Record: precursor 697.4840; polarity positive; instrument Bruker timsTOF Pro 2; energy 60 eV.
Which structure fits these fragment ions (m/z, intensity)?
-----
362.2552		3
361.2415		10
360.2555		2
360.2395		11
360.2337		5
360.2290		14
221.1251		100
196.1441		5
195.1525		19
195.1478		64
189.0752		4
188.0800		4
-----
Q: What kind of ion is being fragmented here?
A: [2M+Na]+
Q: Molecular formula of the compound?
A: C17H31N5O2
Q: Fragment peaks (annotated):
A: 196.1441 C10H18N3O+; 195.1478 C9H20N2NaO+; 189.0752 C7H10N4NaO+; 188.0800 C8H11N3NaO+
Q: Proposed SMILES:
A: CCCc1cc(NC(=O)NC(C)(C)C(=O)NCC(C)(C)C)n(C)n1
Q: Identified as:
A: N-(2,2-dimethylpropyl)-2-methyl-2-{[(1-methyl-3-propyl-1H-pyrazol-5-yl)carbamoyl]amino}propanamide
